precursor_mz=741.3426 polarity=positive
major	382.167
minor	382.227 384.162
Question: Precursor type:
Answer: [2M+Na]+
Question: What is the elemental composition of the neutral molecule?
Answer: C20H26ClN3O
Question: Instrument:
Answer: Bruker timsTOF Pro 2
Question: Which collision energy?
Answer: 40 eV
Question: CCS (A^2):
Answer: 263.9
